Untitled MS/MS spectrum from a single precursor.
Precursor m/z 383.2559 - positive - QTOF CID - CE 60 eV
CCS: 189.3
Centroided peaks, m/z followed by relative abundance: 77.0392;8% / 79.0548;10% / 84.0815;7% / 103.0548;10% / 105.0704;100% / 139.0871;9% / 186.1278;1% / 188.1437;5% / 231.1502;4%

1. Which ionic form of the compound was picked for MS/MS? [M+H]+
2. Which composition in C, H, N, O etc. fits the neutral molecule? C21H30N6O
3. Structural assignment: O=C(NC1CCN(CCc2ccccc2)CC1)N1CCCC(n2cncn2)C1
4. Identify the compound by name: N-[1-(2-phenylethyl)piperidin-4-yl]-3-(1H-1,2,4-triazol-1-yl)piperidine-1-carboxamide
